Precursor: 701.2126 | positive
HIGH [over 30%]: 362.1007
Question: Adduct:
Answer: [2M+Na]+
Question: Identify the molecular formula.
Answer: C19H17NO5
Question: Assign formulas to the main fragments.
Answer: 362.1007 C19H17NNaO5+
Question: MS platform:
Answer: Bruker timsTOF Pro 2
Question: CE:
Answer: 40 eV
Question: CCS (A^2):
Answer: 253.9
